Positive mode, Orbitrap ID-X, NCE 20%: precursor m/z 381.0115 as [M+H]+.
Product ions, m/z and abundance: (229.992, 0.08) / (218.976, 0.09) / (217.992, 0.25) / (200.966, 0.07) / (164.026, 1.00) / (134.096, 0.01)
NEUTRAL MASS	380.0040
PRECURSOR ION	C15H15BrClN4O+
FRAGMENTS	229.992 C7H9BrN3O+, 217.992 C6H9BrN3O+, 200.966 C6H6BrN2O+, 164.026 C9H7ClN+
FORMULA	C15H14BrClN4O
RDBE	10
GROUPS	amide; benzene ring; indole; pyrazole; aryl chloride; aryl bromide
SMILES	Cc1c(Br)c(C(=O)NCc2cc3cc(Cl)ccc3[nH]2)nn1C
